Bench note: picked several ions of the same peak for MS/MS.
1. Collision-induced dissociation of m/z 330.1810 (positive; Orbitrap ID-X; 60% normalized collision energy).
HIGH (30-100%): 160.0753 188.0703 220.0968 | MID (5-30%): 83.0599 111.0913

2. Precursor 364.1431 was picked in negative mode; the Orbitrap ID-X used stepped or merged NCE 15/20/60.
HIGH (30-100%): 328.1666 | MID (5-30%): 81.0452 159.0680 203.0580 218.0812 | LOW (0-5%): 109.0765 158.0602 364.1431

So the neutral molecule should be 329.1737 from 330.1810 as [M+H]+; 329.1737 from 364.1431 as [M+Cl]-.
{"formula": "C18H23N3O3", "fragments": "from the [M+H]+ precursor, 220.0968 C12H14NO3+; 188.0703 C11H10NO2+; 160.0753 C10H10NO+; 111.0913 C6H11N2+; 83.0599 C4H7N2+", "smiles": "CCn1cc(C2C(C(=O)OC)=C(C)NC3=C2C(=O)CCC3)c(C)n1"}
